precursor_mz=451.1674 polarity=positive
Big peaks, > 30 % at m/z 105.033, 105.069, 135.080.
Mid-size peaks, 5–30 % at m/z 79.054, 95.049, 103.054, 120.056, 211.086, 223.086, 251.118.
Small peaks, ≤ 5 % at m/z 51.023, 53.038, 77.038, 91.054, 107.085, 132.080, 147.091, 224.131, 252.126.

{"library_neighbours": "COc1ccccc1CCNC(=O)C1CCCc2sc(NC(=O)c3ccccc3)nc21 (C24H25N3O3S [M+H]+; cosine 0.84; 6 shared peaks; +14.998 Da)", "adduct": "[M+H]+", "formula": "C25H26N2O4S", "groups": "amide; methoxy; aniline nitrogen; sulfonamide; benzene ring", "smiles": "c1(NS(=O)(=O)CCc2ccc(OC)cc2)ccc2c(c1)N(C(=O)c1ccccc1)CCC2", "instrument": "Orbitrap ID-X", "collision_energy": "NCE 60%"}
